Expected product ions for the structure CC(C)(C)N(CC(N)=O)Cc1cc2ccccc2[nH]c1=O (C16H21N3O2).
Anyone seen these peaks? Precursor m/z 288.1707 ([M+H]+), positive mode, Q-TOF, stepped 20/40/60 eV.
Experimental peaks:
{"peaks": [[77.0390,3],[103.0548,10],[115.0549,6],[128.0499,5],[130.0657,47],[158.0607,100],[187.0875,9],[232.1088,31],[288.1708,2]]}
